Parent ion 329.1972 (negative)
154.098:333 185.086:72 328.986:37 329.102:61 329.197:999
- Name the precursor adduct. [M-H]-
- Formula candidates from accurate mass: C13H26F4N4O (+0.6 ppm), C17H30O6 (+0.7 ppm), C15H30ClF3N2 (-1.5 ppm), C18H34OS2 (-1.9 ppm), C18H26N4O2 (-3.3 ppm); 12 CHNOPSFCl formulas within 5 ppm
- Neutral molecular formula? C18H26N4O2
- Which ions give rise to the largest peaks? 154.098 C7H12N3O-
- Predicted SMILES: CC(C)(C)c1ccc(NC(=O)N2CC(N3CCNC(=O)C3)C2)cc1
- MS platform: Orbitrap ID-X
- Which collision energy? NCE 20
